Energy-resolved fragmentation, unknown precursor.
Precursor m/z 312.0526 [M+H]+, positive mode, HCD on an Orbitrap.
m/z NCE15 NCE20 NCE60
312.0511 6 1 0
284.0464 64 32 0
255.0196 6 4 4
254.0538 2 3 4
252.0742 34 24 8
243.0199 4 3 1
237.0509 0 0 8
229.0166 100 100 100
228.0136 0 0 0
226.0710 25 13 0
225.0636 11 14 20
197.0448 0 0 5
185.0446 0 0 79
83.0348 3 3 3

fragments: 229.0166 C10H6F3NS+
formula: C12H8F3N5S
smiles: Cn1nnnc1Sc1ccnc2cc(C(F)(F)F)ccc12
